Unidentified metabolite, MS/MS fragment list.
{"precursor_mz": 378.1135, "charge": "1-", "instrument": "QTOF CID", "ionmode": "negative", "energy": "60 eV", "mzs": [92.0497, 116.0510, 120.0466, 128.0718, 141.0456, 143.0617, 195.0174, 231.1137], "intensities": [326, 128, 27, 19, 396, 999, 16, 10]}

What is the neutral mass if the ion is [M-H]-? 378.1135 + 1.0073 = 379.1208 Da.
Mass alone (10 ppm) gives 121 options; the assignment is C17H21N3O5S, error +1.5 ppm, RDBE 9.
Which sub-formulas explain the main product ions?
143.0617 C9H7N2-, loss of C8H13NO5S
141.0456 C9H5N2-, loss of C8H15NO5S
116.0510 C8H6N-, loss of C9H14N2O5S
92.0497 C6H6N-, loss of C11H14N2O5S
Match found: C17H21N3O5S / c1nn(-c2ccccc2)cc1S(=O)(=O)N(CCC(=O)O)C1CCOCC1
